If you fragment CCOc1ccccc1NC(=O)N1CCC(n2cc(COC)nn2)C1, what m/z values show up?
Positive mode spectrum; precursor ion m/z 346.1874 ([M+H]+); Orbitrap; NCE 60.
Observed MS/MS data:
Strong: m/z 56.0128 [C2H2NO+]; 70.0647 [C4H8N+]; 112.0388
Medium: m/z 68.0491 [C4H6N+]; 71.0487; 79.0538 [C6H7+]; 94.0647 [C6H8N+]; 96.0439 [C5H6NO+]
